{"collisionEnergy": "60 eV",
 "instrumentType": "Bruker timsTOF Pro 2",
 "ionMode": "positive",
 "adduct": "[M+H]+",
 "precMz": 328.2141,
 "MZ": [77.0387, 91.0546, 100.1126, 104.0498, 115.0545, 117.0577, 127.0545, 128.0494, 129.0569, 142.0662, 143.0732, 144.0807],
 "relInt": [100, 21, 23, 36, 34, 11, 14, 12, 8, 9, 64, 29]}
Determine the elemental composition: C18H25N5O. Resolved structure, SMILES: CC(NCC(=O)N1CCCCCC1)c1cn(-c2ccccc2)nn1.
